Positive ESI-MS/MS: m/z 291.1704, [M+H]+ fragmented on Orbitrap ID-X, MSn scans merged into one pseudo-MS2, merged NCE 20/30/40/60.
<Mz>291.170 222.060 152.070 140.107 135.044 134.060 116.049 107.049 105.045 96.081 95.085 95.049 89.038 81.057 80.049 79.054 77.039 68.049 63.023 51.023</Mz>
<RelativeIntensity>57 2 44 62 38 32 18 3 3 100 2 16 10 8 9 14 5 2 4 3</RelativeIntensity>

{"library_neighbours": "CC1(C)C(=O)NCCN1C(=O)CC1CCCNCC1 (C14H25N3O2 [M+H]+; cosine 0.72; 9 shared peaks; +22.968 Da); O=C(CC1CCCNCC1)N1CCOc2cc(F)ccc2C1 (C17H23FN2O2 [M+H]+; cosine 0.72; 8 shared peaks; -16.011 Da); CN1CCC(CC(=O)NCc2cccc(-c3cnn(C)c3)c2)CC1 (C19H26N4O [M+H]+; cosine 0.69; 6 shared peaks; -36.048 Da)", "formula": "C16H22N2O3", "diagnostic_ions": "77.039 = phenyl", "groups": "carboxylic acid; amide; secondary amine; benzene ring; piperidine", "smiles": "O=C(CCC1CCCNC1)NCc1ccccc1C(=O)O"}
